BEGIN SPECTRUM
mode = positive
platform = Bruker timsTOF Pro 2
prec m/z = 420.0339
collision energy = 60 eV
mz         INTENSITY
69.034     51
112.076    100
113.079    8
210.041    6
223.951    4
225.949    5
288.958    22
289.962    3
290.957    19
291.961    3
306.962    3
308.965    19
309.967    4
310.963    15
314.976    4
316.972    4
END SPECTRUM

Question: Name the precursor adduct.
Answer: [M+H]+
Question: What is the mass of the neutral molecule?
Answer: 419.0256
Question: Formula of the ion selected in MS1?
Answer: C16H15BrF4N3O+
Question: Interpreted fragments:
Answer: 308.965 C10H6BrF4N2+; 288.958 C10H5BrF3N2+; 223.951 C9H4BrFN+; 112.076 C6H10NO+; 69.034 C4H5O+
Question: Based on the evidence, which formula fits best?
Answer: C16H14BrF4N3O
Question: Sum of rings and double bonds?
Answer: 9
Question: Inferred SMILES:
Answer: O=C(NCCNc1cc(C(F)(F)F)nc2c(F)cc(Br)cc12)C1CC1
